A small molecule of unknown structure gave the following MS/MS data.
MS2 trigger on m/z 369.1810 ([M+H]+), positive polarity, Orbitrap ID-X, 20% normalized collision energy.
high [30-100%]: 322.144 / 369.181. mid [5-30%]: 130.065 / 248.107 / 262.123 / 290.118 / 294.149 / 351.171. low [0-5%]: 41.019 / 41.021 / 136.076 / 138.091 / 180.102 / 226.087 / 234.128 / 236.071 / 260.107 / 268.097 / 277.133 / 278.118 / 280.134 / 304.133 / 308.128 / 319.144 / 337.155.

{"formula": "C21H24N2O4", "class": "Vobasan alkaloids", "smiles": "CC=C1C[N+](C)([O-])C2Cc3c([nH]c4ccccc34)C(=O)CC1C2C(=O)OC"}
